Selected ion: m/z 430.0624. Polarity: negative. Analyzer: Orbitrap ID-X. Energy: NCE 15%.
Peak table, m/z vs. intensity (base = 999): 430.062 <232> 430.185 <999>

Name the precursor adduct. [M+Cl]-. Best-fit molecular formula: C18H16F3N3O2S. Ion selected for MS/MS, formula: C18H16ClF3N3O2S-.
